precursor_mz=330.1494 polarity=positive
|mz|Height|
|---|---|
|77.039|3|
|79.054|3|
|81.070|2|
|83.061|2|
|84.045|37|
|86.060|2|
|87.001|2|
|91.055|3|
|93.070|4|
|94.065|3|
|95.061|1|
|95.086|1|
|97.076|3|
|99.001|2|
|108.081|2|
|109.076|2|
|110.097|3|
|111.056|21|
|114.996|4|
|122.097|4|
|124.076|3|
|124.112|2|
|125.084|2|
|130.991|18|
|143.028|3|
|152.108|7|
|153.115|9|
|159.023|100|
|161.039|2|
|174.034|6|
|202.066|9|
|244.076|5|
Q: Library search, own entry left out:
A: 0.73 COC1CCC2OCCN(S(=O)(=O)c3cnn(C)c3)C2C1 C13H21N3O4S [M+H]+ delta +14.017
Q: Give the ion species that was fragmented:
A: [M+H]+
Q: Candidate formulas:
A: C14H23N3O4S (+3.6 ppm), C12H26ClFN3O2P (-4.2 ppm), C16H24ClNO4 (+8.3 ppm); 47 CHNOPSFCl formulas within 10 ppm
Q: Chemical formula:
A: C14H23N3O4S
Q: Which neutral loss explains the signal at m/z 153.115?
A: C5H9N2O3S
Q: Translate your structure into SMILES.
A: CCn1nccc1S(=O)(=O)N1CCOCC1C1CCCC1O
Q: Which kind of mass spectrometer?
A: Bruker timsTOF Pro 2
Q: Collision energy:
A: 40 eV
Q: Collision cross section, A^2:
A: 172.4
